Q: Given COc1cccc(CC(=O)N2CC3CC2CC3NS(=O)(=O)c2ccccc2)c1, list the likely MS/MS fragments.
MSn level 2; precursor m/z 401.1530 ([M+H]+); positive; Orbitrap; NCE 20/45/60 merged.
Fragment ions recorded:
moz: 67.054, ab: 7
moz: 68.049, ab: 14
moz: 70.065, ab: 7
moz: 79.054, ab: 4
moz: 81.033, ab: 9
moz: 91.054, ab: 7
moz: 94.065, ab: 3
moz: 95.049, ab: 8
moz: 96.080, ab: 17
moz: 105.044, ab: 3
moz: 121.064, ab: 62
moz: 125.005, ab: 3
moz: 141.000, ab: 5
moz: 149.059, ab: 3
moz: 253.100, ab: 67
moz: 401.153, ab: 100
